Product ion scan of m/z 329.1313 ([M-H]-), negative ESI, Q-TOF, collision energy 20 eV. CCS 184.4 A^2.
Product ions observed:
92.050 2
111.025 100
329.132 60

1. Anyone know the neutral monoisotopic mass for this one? 330.1380
2. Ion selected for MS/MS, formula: C18H18FN2O3-
3. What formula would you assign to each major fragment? 111.025 C6H4FO-
4. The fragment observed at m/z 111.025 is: C6H4FO-
5. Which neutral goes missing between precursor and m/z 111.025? C12H14N2O2
6. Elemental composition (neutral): C18H19FN2O3
7. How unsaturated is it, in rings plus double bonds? 10
8. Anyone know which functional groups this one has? carboxylic acid; tertiary amine; benzene ring; pyridine; piperidine; aryl fluoride
9. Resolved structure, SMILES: O=C(O)c1cccnc1CN1CCC(Oc2ccc(F)cc2)CC1
